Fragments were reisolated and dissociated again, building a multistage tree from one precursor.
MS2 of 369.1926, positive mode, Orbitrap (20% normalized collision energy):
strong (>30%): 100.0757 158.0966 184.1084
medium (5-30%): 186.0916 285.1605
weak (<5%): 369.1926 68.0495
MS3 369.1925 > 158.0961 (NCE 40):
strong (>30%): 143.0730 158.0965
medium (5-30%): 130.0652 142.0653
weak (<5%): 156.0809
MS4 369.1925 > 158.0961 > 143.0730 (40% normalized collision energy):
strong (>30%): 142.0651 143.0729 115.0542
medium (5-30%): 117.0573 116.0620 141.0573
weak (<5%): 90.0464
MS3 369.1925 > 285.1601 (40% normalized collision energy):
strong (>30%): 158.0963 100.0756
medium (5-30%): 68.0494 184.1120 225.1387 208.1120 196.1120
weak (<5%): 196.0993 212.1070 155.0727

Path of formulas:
C20H25N4O3+ -(C9H13N3O3)-> C11H12N+ -(CH3)-> C10H9N+
C20H25N4O3+ -(C3H4N2O)-> C17H21N2O2+
{"adduct": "[M+H]+", "formula": "C20H24N4O3", "smiles": "CCc1cccc2c(CC(=O)N3CC(OC)CC3c3nnc(C)o3)c[nH]c12"}
